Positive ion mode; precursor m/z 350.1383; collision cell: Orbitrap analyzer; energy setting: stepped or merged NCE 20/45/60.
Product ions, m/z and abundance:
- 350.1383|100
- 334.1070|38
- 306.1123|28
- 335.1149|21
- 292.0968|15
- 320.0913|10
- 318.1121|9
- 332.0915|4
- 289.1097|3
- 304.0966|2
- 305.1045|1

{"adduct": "[M]+", "neutral_losses": "CH3 (a methyl radical) to 335.1149", "formula": "C21H20NO4+", "name": "13-Methylberberine", "smiles": "COc1ccc2c(C)c3[n+](cc2c1OC)CCc1cc2c(cc1-3)OCO2", "reported_from": "Corydalis solida"}
